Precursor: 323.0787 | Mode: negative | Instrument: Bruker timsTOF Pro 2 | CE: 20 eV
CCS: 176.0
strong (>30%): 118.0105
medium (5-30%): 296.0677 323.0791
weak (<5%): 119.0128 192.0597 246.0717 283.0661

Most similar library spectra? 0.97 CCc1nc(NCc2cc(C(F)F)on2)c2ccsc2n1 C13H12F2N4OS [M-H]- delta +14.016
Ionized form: [M-H]-
What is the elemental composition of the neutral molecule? C14H14F2N4OS
Structural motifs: thiophene; pyrimidine
Enter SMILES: CCc1cc2c(NCc3cc(C(F)F)on3)nc(C)nc2s1
